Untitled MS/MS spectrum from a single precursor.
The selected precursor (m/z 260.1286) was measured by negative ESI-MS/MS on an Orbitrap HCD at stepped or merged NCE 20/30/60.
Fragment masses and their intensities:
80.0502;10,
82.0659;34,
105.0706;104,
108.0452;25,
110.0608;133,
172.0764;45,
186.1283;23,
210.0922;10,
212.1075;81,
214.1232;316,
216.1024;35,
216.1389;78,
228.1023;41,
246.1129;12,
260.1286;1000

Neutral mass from [M-H]-: 260.1286 + 1.0073 = 261.1359 Da.
5 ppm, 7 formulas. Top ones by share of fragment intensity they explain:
C9H20N5O2P +1.6 ppm, 43%
C15H19NO3 -2.4 ppm, 99%
C8H16FN7O2 +3.5 ppm, 43%
The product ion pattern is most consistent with C15H19NO3 (mass error -2.4 ppm, RDBE 7).
MS2 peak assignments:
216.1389 C14H18NO-, loss of carbon dioxide (CO2)
214.1232 C14H16NO-, loss of formic acid (or H2O + CO) (CH2O2)
212.1075 C14H14NO-, loss of CH4O2
110.0608 C6H8NO-, loss of C9H10O2
105.0706 C8H9-, loss of C7H9NO3
Parts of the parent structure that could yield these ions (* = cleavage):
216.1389 *C1CCCCN1C(=O)c1cc(C)cc(C)c1
214.1232 *C1CCCCN1C(=O)c1cc(C)cc(C)c1
105.0706 *c1cc(C)cc(C)c1
Answer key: 1-(3,5-DIMETHYLBENZOYL)PIPERIDINE-2-CARBOXYLIC ACID (C15H19NO3); SMILES Cc1cc(C)cc(C(=O)N2CCCCC2C(=O)O)c1
